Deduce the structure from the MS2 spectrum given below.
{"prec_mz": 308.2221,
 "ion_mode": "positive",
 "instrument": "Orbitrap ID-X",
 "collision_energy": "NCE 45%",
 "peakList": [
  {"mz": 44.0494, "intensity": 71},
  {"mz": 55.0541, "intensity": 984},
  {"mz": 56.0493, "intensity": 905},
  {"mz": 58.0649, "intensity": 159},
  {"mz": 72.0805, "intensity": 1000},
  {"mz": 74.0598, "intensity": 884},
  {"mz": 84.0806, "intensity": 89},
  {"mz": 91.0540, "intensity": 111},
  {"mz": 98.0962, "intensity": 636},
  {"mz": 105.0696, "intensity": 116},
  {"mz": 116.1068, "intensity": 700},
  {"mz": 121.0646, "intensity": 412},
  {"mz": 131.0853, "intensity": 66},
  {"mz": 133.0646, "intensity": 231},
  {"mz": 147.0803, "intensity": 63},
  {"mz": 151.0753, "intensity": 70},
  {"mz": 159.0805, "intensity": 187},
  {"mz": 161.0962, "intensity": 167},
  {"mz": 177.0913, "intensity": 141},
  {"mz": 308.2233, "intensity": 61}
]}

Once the [M+H]+ adduct is accounted for, M = 308.2221 - 1.0073 = 307.2148 Da.
6 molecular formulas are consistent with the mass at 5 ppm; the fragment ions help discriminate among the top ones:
C18H29NO3 +0.3 ppm, 97%
C11H29N7OS -2.0 ppm, 81%
C13H30ClN5O +3.0 ppm, 81%
C18H29NO3 explains the most fragment signal, so it is taken as the formula (+0.3 ppm, 5 rings plus double bonds).
Peak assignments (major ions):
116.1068 C6H14NO+, loss of C12H16O2
74.0598 C3H8NO+, loss of C15H22O2
72.0805 C4H10N+, loss of C14H20O3
56.0493 C3H6N+, loss of C15H24O3
55.0541 C4H7+, loss of C14H23NO3
Name: Levobetaxolol; Formula: C18H29NO3; SMILES: CC(C)NCC(O)COc1ccc(CCOCC2CC2)cc1
Can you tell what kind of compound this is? Tyrosols and derivatives
